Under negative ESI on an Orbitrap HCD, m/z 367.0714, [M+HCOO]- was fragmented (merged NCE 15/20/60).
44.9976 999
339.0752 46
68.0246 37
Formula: C13H14N4O4S
Rdbe: 9
Smiles: COC(=O)c1ccc(S(=O)(=O)N2CC(n3ccnn3)C2)cc1
